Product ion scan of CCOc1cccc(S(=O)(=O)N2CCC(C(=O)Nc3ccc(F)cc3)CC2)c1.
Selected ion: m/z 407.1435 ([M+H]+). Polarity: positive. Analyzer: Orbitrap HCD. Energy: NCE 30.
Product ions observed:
(296.095 20) (C14H18NO4S+)
(268.100 67) (C13H18NO3S+)
(214.053 100) (C9H12NO3S+)
(185.027 36) (C8H9O3S+)
(139.075 19)
(135.080 6)
(126.055 10)
(121.065 5) (C8H9O+)
(98.060 9) (C5H8NO+)
(82.065 13) (C5H8N+)
